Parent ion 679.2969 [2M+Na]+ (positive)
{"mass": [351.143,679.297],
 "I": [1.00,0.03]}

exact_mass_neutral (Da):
328.1535
Q: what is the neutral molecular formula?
C17H20N4O3
MS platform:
Bruker timsTOF Pro 2
Which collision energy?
stepped 20/40/60 eV
Collision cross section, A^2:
275.9
